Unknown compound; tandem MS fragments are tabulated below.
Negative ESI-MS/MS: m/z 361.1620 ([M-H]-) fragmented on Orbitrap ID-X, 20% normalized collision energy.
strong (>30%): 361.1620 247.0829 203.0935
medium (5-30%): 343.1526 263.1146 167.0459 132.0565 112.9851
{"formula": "C16H22N6O4", "name": "protirelin", "smiles": "c1ncc(CC(NC(=O)C2CCC(=O)N2)C(=O)N2CCCC2C(N)=O)[nH]1"}
